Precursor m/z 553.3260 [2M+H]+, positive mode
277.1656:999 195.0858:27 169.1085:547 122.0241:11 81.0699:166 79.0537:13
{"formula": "C14H20N4O2", "groups": "amide; piperidine", "smiles": "O=C(C1CC2CC2C1)N1CCC(c2nc(=O)[nH][nH]2)CC1", "instrument": "Bruker timsTOF Pro 2", "collision_energy": "20/40/60 eV combined", "ccs": "218.2"}
